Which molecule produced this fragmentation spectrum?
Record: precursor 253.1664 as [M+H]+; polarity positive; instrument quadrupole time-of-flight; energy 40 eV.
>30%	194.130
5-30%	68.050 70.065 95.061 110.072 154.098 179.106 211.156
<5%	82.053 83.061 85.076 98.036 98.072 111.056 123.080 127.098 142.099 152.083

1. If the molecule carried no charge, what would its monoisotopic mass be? 252.1586
2. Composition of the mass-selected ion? C12H21N4O2+
3. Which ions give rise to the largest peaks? 211.156 C10H19N4O+, 194.130 C10H16N3O+, 154.098 C7H12N3O+, 111.056 C5H7N2O+, 110.072 C5H8N3+, 95.061 C5H7N2+, 70.065 C4H8N+, 68.050 C4H6N+
4. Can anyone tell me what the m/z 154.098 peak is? C7H12N3O+
5. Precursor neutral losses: C2H2O (ketene) to 211.156
6. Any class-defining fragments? 70.065 = pyrrolinium (proline/pyrrolidine immonium)
7. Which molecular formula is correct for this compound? C12H20N4O2
8. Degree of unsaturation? 5
9. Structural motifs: amide, aniline nitrogen, pyrrolidine
10. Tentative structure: CC(=O)NC1CCN(c2noc(C(C)(C)C)n2)C1
